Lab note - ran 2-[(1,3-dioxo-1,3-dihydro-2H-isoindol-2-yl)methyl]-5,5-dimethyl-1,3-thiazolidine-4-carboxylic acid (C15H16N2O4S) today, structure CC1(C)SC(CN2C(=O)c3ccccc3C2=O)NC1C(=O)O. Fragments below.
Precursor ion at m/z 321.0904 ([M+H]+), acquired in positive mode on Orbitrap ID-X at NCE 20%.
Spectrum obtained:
87.0260; 57 [C4H7S+] / 104.0525; 78 [C4H10NS+] / 115.0209; 75 [C5H7OS+] / 133.0316; 46 [C5H9O2S+] / 171.0553; 50 [C10H7N2O+] / 189.0656; 1000 [C10H9N2O2+] / 275.0847; 650 [C14H15N2O2S+] / 321.0892; 990 [C15H17N2O4S+]
